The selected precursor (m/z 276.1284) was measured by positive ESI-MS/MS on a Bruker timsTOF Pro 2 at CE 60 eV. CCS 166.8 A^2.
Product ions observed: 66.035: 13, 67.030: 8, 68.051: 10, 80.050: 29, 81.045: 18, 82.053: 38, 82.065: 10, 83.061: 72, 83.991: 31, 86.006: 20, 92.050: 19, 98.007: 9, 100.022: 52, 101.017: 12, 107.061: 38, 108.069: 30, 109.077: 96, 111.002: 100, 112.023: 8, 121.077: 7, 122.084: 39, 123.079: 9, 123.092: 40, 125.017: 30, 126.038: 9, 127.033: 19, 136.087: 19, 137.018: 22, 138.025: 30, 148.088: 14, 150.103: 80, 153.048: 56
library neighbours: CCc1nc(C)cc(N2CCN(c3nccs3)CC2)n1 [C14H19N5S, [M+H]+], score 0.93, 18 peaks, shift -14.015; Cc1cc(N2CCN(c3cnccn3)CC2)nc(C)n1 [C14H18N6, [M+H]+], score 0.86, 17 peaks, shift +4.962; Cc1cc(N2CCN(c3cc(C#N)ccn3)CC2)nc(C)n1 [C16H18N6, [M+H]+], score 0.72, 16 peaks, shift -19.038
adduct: [M+H]+
formula: C13H17N5S
precursor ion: C13H18N5S+
fragments: 153.048 C7H9N2S+; 150.103 C8H12N3+; 111.002 C4H3N2S+; 109.077 C6H9N2+; 107.061 C6H7N2+; 83.991 C3H2NS+; 83.061 C4H7N2+; 82.053 C4H6N2+
smiles: Cc1cc(N2CCN(c3nccs3)CC2)nc(C)n1
name: 2,4-dimethyl-6-[4-(1,3-thiazol-2-yl)piperazin-1-yl]pyrimidine
